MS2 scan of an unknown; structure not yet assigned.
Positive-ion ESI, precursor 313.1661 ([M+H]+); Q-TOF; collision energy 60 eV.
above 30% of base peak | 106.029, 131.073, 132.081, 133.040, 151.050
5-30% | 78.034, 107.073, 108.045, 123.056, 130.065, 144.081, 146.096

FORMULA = C17H20N4O2
GROUPS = amide; pyridine; pyrrolidine
SMILES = Cc1cccc(C2CCCN2C(=O)c2cc(C(N)=O)cn2C)n1
